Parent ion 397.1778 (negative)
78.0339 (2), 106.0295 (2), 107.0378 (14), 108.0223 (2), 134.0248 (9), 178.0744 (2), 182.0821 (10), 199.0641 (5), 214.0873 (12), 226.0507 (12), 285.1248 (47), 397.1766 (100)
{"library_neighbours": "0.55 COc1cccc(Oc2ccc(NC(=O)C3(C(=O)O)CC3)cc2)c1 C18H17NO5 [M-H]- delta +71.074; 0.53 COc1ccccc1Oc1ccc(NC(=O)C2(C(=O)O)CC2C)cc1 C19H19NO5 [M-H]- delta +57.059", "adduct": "[M-H]-", "candidate_formulas": "C22H26N2O5 (+2.3 ppm), C20H31FN2OS2 (-2.8 ppm), C21H29F2O3P (+7.1 ppm); 99 CHNOPSFCl formulas within 10 ppm", "formula": "C22H26N2O5", "rdbe": "11", "smiles": "COc1ccccc1Oc1ccc(NC(=O)C(C)NC(=O)C2CCOCC2)cc1", "name": "N-[4-(2-methoxyphenoxy)phenyl]-2-[(oxan-4-yl)formamido]propanamide", "instrument": "Bruker timsTOF Pro 2", "collision_energy": "stepped 20/40/60 eV", "ccs": "218.1"}
